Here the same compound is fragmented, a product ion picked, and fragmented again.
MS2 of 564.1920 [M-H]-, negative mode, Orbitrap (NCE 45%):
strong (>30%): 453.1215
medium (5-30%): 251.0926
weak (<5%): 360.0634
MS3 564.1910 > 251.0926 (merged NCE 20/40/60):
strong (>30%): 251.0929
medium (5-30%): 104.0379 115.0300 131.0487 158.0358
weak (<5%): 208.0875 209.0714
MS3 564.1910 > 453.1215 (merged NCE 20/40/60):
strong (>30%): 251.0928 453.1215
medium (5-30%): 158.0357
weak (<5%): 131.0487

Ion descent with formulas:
C31H27ClN7O2- -(C6H9NO)-> C25H18ClN6O-
formula	C31H28ClN7O2
smiles	CN(C)CC=CC(=O)Nc1cccc(C(=O)Nc2cccc(Nc3ncc(Cl)c(-c4c[nH]c5ccccc45)n3)c2)c1
name	THZ2
